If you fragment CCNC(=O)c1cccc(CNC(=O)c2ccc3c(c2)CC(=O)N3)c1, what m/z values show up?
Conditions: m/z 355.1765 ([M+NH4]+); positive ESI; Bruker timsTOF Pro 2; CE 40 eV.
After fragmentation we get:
* mz:160.040 ab:1000
* mz:293.093 ab:694
* mz:119.049 ab:361
* mz:91.056 ab:41
* mz:247.089 ab:30
* mz:294.108 ab:29
* mz:135.042 ab:22
Ion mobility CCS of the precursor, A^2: 194.6
